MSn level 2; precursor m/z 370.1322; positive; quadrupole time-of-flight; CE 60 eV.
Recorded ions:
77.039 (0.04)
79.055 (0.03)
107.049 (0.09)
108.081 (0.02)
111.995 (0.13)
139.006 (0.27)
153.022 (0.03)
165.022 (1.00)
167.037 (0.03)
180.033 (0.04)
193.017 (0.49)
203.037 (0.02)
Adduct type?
[M+H]+
Precursor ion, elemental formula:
C20H21ClN3O2+
What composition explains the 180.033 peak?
C8H7ClN3+
Which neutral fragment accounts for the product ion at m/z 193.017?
C11H15NO
Which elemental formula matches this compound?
C20H20ClN3O2
In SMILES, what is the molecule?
CC1(C)CN(Cc2cc(=O)n3cc(Cl)ccc3n2)Cc2ccccc2O1
